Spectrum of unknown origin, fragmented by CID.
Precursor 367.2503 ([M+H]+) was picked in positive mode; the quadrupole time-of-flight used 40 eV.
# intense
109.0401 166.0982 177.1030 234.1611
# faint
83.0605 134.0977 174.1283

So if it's [M+H]+, the molecule itself is 367.2503 - 1.0073 = 366.2430 Da.
A 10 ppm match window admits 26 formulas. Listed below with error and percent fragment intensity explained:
C19H31FN4O2 -0.2 ppm, 100%
C20H35N2O2P -1.6 ppm, 50%
C22H30N4O +2.9 ppm, 100%
C19H34N4OS -6.3 ppm, 100%
Candidate C22H30N4O preferred (+2.9 ppm, RDBE 10); candidates such as C19H31FN4O2 achieve the same coverage only with more heteroatom kinds.
With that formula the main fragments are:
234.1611 C13H20N3O+, loss of C9H11N
177.1030 C10H13N2O+, loss of C12H18N2
174.1283 C12H16N+, loss of C10H15N3O
166.0982 C8H12N3O+, loss of C14H19N
109.0401 C5H5N2O+, loss of C17H26N2
It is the C22H30N4O compound drawn as Cc1c(C(=O)NCC(C)N2CCc3ccccc3C2)cnn1C1CCCC1.
Stereo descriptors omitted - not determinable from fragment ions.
